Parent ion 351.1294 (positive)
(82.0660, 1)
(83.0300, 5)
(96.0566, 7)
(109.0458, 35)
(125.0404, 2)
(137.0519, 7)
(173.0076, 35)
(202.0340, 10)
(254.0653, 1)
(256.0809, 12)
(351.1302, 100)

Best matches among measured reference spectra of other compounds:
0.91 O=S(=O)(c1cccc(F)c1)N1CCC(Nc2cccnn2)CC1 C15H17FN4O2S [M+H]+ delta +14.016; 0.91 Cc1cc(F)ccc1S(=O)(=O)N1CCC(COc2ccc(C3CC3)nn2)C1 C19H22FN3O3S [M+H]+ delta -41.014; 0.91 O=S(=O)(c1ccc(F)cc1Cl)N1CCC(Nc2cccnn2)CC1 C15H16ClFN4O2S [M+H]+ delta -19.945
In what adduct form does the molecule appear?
[M+H]+
Formulas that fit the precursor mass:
C16H19FN4O2S (+2.4 ppm), C15H23FO6S (+6.2 ppm), C9H16F2N10OS (+6.8 ppm); 90 CHNOPSFCl formulas within 10 ppm
What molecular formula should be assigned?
C16H19FN4O2S
Looking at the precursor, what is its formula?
C16H20FN4O2S+
Annotate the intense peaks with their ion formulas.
256.0809 C12H15FNO2S+, 202.0340 C8H9FNO2S+, 173.0076 C7H6FO2S+, 109.0458 C7H6F+
Calc. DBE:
9
Functional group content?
sulfonamide, benzene ring, piperidine, aryl fluoride
Annotated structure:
c1ccnnc1NC1CCN(S(=O)(=O)c2c(C)cccc2F)CC1
Instrument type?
Bruker timsTOF Pro 2
CE:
stepped 20/40/60 eV
Collision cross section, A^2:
176.5
